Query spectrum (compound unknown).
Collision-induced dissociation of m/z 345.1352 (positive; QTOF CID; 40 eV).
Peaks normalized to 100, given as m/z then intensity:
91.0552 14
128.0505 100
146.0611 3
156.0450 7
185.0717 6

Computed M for [M+H]+: 345.1352 - 1.0073 = 344.1279
formula_candidates=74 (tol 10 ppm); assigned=C20H16N4O2; error=+1.7 ppm; rdbe=15
Reading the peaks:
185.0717 C11H9N2O+, loss of C9H8N2O
156.0450 C10H6NO+, loss of C10H11N3O
128.0505 C9H6N+, loss of C11H11N3O2
91.0552 C7H7+, loss of C13H10N4O2; benzyl/tropylium
Bond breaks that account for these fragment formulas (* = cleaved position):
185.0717 *CNC(=O)c1ccc2ccccc2n1
156.0450 *C(=O)c1ccc2ccccc2n1
128.0505 *c1ccc2ccccc2n1
91.0552 *Cc1ccccc1
So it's c1(CNC(=O)c2ccc3ccccc3n2)nc(Cc2ccccc2)no1, which fits C20H16N4O2.
